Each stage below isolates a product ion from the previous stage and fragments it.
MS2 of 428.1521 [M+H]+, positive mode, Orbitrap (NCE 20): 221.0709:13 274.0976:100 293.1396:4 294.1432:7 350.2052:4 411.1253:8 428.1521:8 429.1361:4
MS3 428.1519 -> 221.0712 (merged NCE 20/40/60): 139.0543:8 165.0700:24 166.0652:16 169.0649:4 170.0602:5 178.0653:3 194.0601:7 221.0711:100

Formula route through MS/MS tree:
C24H19FN5O2+ -(C10H10FN3O)-> C14H9N2O+
Which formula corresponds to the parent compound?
C24H18FN5O2
Predicted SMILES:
N#CCCn1cc(C(=O)Nc2ccc(F)c(C(N)=O)c2)c(-c2cccc3ccccc23)n1
